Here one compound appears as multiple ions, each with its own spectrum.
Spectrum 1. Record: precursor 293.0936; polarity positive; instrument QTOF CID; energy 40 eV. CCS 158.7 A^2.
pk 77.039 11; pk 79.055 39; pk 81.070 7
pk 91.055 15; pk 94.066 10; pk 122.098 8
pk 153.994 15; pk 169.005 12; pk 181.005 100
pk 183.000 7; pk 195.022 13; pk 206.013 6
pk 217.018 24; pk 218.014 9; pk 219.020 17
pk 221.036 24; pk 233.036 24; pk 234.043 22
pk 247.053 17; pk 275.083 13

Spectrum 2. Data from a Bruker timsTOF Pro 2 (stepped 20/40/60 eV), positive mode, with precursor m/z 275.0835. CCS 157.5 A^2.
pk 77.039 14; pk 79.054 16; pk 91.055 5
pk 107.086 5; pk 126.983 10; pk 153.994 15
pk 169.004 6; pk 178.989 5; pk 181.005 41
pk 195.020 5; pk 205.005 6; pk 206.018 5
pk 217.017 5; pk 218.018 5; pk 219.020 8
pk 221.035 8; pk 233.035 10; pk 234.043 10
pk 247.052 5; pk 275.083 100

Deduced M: 292.0863 from 293.0936 as [M+H]+, 292.0868 from 275.0835 as [M+H-H2O]+.
MolecularFormula:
C12H15F3N2OS
What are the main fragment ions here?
from the [M+H]+ precursor, 234.043 C9H9F3N2S+; 233.036 C9H8F3N2S+; 221.036 C8H8F3N2S+; 181.005 C5H4F3N2S+; 79.055 C6H7+
Molecular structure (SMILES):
C1N(c2ncc(C(F)(F)F)s2)CCCC1(O)C1CC1
